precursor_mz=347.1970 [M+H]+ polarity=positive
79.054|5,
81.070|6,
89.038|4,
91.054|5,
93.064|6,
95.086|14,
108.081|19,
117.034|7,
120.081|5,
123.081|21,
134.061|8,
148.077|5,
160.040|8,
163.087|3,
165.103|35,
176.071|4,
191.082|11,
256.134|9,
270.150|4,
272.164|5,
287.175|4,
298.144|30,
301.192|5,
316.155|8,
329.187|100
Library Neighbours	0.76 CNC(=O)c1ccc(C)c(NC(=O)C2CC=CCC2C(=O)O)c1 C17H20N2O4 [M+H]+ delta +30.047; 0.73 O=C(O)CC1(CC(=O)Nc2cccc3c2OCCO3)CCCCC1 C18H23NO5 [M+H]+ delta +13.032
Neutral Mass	346.1893
Candidate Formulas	C12H26N8O2S (-0.6 ppm), C14H29F3N2O2S (-1.3 ppm), C19H26N2O4 (+1.3 ppm), C16H27FN2O5 (-2.0 ppm); 39 CHNOPSFCl formulas within 10 ppm
Formula	C19H26N2O4
Neutral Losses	H2O (water) to 329.187
Smiles	CNC(=O)c1ccc(C)c(NC(=O)CC2(CC(=O)O)CCCCC2)c1
Name	2-[1-({[2-methyl-5-(methylcarbamoyl)phenyl]carbamoyl}methyl)cyclohexyl]acetic acid
Instrument	Bruker timsTOF Pro 2
Collision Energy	20/40/60 eV combined
Ccs	186.2
